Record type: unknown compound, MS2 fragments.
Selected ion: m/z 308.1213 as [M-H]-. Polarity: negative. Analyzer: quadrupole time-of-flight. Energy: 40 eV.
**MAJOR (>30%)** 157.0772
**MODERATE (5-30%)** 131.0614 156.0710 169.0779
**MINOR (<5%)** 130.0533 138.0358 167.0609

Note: [M-H]- assumed; M = 308.1213 + 1.0073 = 309.1286 Da.
Filtering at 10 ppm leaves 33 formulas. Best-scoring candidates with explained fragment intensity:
C18H16FN3O +2.7 ppm, 100%
C18H19N3S -4.5 ppm, 100%
C21H15N3 +6.4 ppm, 100%
C11H13F2N9 +7.7 ppm, 100%
Same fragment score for C18H16FN3O and C21H15N3; reported formula C18H16FN3O (error +2.7 ppm, RDBE 12).
Fragments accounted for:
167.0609 C11H7N2-, loss of C7H8FNO
157.0772 C10H9N2-, loss of C8H6FNO
131.0614 C8H7N2-, loss of C10H8FNO
Assigned: 2-[1-(3-fluorobenzoyl)pyrrolidin-2-yl]-1H-1,3-benzodiazole / C18H16FN3O / O=C(c1cccc(F)c1)N1CCCC1c1nc2ccccc2[nH]1
